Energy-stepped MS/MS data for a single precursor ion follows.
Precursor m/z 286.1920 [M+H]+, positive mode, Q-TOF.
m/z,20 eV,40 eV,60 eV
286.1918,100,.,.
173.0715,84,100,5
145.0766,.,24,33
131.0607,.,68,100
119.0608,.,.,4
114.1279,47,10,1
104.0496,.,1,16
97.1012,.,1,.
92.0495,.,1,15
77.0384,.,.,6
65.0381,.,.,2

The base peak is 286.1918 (C17H24N3O+) when the collision energy is low and 131.0607 (C8H7N2+) when it is high.
fragments	173.0715 C10H9N2O+; 145.0766 C9H9N2+; 131.0607 C8H7N2+; 114.1279 C7H16N+; 104.0496 C7H6N+; 92.0495 C6H6N+
formula	C17H23N3O
smiles	CCC1CCCCN1C(=O)CCc1nc2ccccc2[nH]1
